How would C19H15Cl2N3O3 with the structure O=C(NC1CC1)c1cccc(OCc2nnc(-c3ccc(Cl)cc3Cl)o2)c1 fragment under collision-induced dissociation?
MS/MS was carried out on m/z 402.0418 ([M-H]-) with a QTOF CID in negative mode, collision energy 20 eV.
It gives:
105.036;2
201.067;7
201.071;10
283.025;10
283.029;3
366.064;100
402.043;69
CCS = 191.7
